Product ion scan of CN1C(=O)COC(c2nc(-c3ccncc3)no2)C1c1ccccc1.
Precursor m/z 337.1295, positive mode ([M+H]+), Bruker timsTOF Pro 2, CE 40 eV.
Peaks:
# m/z,int,Annotation
337.1306,0.07,C18H17N4O3+
190.0617,0.03,C9H8N3O2+
176.0459,0.07,C8H6N3O2+
148.0512,0.02,C7H6N3O+
132.0816,0.03,C9H10N+
121.0401,0.12,
105.0454,1.00,
91.0547,0.05,C7H7+
Collision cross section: 189.9
